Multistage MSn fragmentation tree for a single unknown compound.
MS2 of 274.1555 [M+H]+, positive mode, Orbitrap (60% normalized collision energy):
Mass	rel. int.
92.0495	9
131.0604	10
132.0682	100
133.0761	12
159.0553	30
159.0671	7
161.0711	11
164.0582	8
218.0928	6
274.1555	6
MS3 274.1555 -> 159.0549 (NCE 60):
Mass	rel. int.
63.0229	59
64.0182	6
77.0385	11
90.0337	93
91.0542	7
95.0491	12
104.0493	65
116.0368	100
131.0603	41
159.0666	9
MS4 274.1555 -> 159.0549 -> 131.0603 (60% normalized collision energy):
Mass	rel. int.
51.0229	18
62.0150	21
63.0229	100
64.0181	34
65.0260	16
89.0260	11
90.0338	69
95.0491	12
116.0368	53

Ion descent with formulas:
C15H20N3O2+ -(C6H13NO)-> C9H7N2O+ -(CO)-> C8H7N2+
1. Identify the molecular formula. C15H19N3O2
2. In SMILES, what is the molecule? CCC1COCCN1C(=O)c1ccc2c(c1)ncn2C
